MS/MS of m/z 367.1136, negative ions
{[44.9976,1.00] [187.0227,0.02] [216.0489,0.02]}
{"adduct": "[M+HCOO]-", "formula": "C14H13F3N6", "smiles": "CN(CCc1ccncc1)c1ccc2nnc(C(F)(F)F)n2n1", "instrument": "Orbitrap ID-X, MSn scans merged into one pseudo-MS2", "collision_energy": "NCE 15/20/40/60 merged"}
